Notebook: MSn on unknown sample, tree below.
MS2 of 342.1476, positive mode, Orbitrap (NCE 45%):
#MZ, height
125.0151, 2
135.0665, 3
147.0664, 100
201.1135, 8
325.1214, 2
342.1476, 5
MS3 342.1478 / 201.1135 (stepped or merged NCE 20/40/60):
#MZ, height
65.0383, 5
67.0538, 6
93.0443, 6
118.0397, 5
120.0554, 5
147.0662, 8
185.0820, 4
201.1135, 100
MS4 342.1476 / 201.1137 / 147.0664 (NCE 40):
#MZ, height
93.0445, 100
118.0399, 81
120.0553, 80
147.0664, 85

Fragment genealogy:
C18H21ClN5+, minus C7H8ClN gives C11H13N4+, minus C4H6 gives C7H7N4+
How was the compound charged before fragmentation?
[M+H]+
Chemical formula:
C18H20ClN5
What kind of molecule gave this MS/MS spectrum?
Piperidines / Benzylpiperidines
Structural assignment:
c1cc(Cl)ccc1CC1(N)CCN(c2ncnc3[nH]ccc23)CC1
